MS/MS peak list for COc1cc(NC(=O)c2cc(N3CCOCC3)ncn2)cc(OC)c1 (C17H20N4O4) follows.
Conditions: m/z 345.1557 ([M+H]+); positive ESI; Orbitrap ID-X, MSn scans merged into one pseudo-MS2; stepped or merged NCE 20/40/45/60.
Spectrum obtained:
66.034 27 C4H4N+
67.029 67
93.045 26
122.036 20 C7H6O2+
137.071 100
155.070 31
327.145 19 C17H19N4O3+
345.155 60 C17H21N4O4+
